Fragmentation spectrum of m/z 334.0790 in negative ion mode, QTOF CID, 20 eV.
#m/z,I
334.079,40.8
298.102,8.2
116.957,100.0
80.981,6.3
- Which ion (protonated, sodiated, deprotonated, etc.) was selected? [M-H]-
- Computed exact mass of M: 335.0859
- Candidate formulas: C16H18ClN3OS (+1.1 ppm), C12H21Cl2F2NO3 (-1.1 ppm), C22H10FN3 (+1.2 ppm), C9H20F2N3O4PS (-5.2 ppm), C9H17N7O3S2 (+8.5 ppm); 80 CHNOPSFCl formulas within 10 ppm
- So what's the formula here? C16H18ClN3OS
- RDB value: 9
- Candidate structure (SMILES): C1CC(CNC(=O)c2ccc(Cl)s2)CCN1c1ccncc1
